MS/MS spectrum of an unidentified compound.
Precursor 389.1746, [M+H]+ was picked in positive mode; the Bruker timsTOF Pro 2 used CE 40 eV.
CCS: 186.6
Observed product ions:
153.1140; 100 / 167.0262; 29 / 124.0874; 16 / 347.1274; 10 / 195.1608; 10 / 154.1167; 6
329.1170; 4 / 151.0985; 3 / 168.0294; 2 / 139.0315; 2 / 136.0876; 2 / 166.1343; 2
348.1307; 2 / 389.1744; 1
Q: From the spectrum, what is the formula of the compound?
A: C20H25ClN4O2
Q: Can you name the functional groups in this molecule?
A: amide; benzene ring; piperidine; aryl chloride
Q: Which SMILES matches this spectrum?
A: CC(C)n1cnnc1C1CCCN(C(=O)Cc2cc(Cl)cc3c2OCC3)C1
